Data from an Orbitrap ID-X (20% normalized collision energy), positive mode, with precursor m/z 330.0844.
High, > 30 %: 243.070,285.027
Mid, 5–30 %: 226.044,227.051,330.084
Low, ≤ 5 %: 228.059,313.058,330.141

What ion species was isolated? [M+H]+. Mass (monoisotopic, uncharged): 329.0769. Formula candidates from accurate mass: C11H12FN5O6 (-0.1 ppm), C16H21Cl2NS (-0.2 ppm), C9H14F3N5O3S (+0.5 ppm), C15H15N5S2 (+0.7 ppm), C11H18ClF2N3O2S (-1.5 ppm); 35 CHNOPSFCl formulas within 5 ppm. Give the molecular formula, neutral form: C15H15N5S2. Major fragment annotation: 285.027 C13H9N4S2+, 243.070 C12H11N4S+, 228.059 C12H10N3S+, 227.051 C12H9N3S+, 226.044 C12H8N3S+. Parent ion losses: C2H7N (dimethylamine or ethylamine) to 285.027. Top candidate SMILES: CCNC(=S)NNc1ncnc2scc(-c3ccccc3)c12.
